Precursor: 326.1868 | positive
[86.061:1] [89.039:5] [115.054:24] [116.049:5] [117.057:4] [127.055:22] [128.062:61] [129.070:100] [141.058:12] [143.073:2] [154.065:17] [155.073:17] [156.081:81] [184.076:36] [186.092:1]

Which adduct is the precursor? [M+H]+. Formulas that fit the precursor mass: C19H23N3O2 (+1.5 ppm), C11H28ClN7S (-6.2 ppm), C12H28N3O5P (+8.8 ppm); 27 CHNOPSFCl formulas within 10 ppm. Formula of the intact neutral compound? C19H23N3O2. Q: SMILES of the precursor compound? n1c(C)c(C(=O)N2CC3OCCN(C)C3C2)c(C)c2ccccc12. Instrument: Bruker timsTOF Pro 2. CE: 60 eV. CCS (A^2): 177.6.
